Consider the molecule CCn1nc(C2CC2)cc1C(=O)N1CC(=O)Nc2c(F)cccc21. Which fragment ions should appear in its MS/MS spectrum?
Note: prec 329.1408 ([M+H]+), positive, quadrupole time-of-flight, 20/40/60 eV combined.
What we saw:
ABUNDANT [> 30 %] at m/z 135.0563	329.1420 [C17H18FN4O2+].
LESS ABUNDANT [5–30 %] at m/z 77.0399	137.0522 [C7H6FN2+]	163.0876	165.0468 [C8H6FN2O+].
LOW ABUNDANCE [≤ 5 %] at m/z 117.0456	193.0419 [C9H6FN2O2+].
